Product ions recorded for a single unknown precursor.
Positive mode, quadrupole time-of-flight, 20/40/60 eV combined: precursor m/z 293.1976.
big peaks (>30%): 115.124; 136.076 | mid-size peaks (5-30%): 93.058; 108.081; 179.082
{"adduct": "[M+H]+", "fragments": "136.076 C8H10NO+; 115.124 C6H15N2+; 108.081 C7H10N+", "formula": "C15H24N4O2", "rdbe": "6", "smiles": "CCN1CCN(C(=O)NCc2c(C)cc(C)[nH]c2=O)CC1"}
